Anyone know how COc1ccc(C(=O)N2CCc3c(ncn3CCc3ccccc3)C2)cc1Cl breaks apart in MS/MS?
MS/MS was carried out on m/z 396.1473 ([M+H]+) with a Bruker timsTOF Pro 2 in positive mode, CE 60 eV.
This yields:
INTENSE, above 30% of base peak: 105.071 169.006 | MODERATE, 5-30%: 77.040 79.055 103.055 111.000 125.987 141.011 | FAINT, below 5%: 113.016
